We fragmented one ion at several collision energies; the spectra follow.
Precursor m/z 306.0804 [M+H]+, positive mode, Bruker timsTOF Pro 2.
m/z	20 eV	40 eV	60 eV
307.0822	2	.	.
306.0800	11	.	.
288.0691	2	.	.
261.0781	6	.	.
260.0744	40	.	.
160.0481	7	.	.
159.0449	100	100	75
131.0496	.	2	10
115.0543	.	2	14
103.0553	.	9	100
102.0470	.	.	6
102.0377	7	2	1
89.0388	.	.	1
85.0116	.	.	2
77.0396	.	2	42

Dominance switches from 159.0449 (C10H7O2+) to 103.0553 (C8H7+) across the collision energy range.
FRAGMENTS: 260.0744 C14H14NO2S+, 159.0449 C10H7O2+, 131.0496 C9H7O+, 115.0543 C9H7+, 103.0553 C8H7+, 77.0396 C6H5+
FORMULA: C15H15NO4S
SMILES: Cc1c(C(=O)NC2(C(=O)O)CCSC2)oc2ccccc12
